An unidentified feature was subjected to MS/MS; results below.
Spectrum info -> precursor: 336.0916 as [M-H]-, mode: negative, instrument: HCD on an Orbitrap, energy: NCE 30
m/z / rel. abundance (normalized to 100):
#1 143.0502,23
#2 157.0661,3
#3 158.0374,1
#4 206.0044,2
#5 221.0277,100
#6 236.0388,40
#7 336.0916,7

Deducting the [M-H]- adduct from the precursor gives 336.0916 + 1.0073 = 337.0989 Da.
Taking C16H19NO5S from the 35 candidates at 5 ppm (+1.4 ppm error, RDBE 8).
Breaking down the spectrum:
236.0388 C11H10NO3S-, loss of C5H8O2
221.0277 C11H9O3S-, loss of C5H9NO2
143.0502 C10H7O-, loss of C6H11NO4S
Verdict: (2R)-2-(4-methoxynaphthalene-1-sulfonamido)-3-methylbutanoic acid, formula C16H19NO5S, SMILES N(C(C(=O)O)C(C)C)S(=O)(=O)c1ccc(OC)c2ccccc12.
Stereoisomers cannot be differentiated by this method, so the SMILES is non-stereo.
